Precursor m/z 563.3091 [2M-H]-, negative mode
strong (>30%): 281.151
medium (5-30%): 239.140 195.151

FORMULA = C14H22N2O4
FRAGMENTS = 281.151 C14H21N2O4-; 239.140 C12H19N2O3-; 195.151 C11H19N2O-
GROUPS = carboxylic acid; amide; pyrrolidine
SMILES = CC(=O)N1CCCC1C(=O)NC1CCC(C(=O)O)CC1
INSTRUMENT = Bruker timsTOF Pro 2
COLLISION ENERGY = 20/40/60 eV combined
CCS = 238.2
